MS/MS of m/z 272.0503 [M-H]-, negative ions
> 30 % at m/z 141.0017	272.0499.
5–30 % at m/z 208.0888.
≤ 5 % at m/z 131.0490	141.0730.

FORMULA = C13H11N3O2S
GROUPS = aniline nitrogen; sulfonamide; benzene ring; imidazole
SMILES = O=S(=O)(Nc1cccc2[nH]cnc12)c1ccccc1
NAME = N-(1H-1,3-benzodiazol-4-yl)benzenesulfonamide
INSTRUMENT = Bruker timsTOF Pro 2
COLLISION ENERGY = 20 eV
CCS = 156.7
